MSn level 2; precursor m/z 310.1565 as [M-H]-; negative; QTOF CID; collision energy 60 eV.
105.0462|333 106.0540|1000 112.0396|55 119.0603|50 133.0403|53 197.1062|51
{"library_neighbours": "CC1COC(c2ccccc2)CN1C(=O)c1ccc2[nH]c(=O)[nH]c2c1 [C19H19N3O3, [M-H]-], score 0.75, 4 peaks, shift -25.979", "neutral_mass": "311.1634", "formula": "C18H21N3O2", "precursor_ion": "C18H20N3O2-", "smiles": "CCC(=O)NCC(=O)Nc1cc(CCc2ccccc2)ccn1"}
